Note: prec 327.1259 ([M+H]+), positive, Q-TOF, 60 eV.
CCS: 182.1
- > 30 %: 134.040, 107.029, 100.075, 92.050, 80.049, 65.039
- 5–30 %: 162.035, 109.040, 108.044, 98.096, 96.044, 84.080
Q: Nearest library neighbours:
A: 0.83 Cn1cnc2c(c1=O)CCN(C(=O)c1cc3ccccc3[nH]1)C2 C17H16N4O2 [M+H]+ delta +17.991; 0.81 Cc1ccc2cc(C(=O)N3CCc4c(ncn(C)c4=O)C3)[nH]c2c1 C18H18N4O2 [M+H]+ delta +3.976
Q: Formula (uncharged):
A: C17H15FN4O2
Q: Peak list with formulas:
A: 162.035 C9H5FNO+; 134.040 C8H5FN+; 109.040 C5H5N2O+
Q: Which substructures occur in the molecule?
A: amide; benzene ring; indole; pyrimidine; aryl fluoride
Q: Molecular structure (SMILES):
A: C1CN(C(=O)c2cc3cc(F)ccc3[nH]2)Cc2ncn(C)c(=O)c21
